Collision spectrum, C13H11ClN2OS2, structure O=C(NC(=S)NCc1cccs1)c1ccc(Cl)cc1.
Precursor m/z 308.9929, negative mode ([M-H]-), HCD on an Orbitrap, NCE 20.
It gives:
154.0056:999[C7H5ClNO-] 250.0087:165 57.9750:132[CNS-] 308.9919:58[C13H10ClN2OS2-] 275.0041:47 170.9667:27
